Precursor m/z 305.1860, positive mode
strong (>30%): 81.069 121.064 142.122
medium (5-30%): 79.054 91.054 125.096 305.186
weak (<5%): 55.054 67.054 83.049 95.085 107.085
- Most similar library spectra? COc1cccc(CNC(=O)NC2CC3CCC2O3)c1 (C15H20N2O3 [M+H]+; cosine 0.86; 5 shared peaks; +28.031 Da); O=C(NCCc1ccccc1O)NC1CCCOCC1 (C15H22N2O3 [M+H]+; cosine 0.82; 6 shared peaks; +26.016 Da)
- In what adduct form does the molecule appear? [M+H]+
- Formula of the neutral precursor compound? C17H24N2O3
- Any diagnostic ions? 121.064 = methoxybenzyl, 91.054 = benzyl/tropylium
- Structure, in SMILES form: COc1ccc(CNC(=O)NC2CCC23CCOCC3)cc1
- MS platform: Orbitrap ID-X
- CE: NCE 15/20/60 merged
